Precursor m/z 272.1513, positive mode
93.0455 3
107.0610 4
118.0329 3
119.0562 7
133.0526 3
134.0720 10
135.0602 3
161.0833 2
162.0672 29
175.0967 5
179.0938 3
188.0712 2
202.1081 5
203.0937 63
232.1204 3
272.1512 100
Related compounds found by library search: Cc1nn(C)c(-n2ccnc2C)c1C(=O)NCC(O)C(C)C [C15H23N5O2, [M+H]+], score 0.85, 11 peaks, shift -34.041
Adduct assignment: [M+H]+
What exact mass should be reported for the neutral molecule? 271.1433
What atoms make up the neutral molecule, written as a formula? C14H17N5O
Peak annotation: 203.0937 C10H11N4O+, 202.1081 C10H12N5+, 134.0720 C7H8N3+, 107.0610 C6H7N2+, 93.0455 C5H5N2+
What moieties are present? amide, imidazole, pyrazole, alkyne
Please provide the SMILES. N(CC#CC)C(=O)c1c(C)nn(C)c1-n1ccnc1C
MS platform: Bruker timsTOF Pro 2
Which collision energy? 20/40/60 eV combined
CCS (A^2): 169.2
